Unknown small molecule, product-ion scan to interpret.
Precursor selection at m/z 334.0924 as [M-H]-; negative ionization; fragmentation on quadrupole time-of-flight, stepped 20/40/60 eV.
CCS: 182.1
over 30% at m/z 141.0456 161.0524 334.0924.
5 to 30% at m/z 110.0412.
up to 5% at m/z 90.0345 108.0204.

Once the [M-H]- adduct is accounted for, M = 334.0924 + 1.0073 = 335.0997 Da.
Formula: C15H12F3N5O, +0.8 ppm, RDBE 11 (one of 73 candidates at 10 ppm).
What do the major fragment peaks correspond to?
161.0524 C9H6FN2-, loss of C6H5F2N3O
141.0456 C9H5N2-, loss of C6H6F3N3O
Fragment-to-structure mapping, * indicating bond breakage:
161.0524 *c1ccn(-c2ccccc2F)n1
141.0456 *c1ccn(-c2ccccc2*)n1
The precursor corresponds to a C15H12F3N5O species with structure c1(F)ccccc1-n1ccc(C(=O)Nc2cnn(CC(F)F)c2)n1.
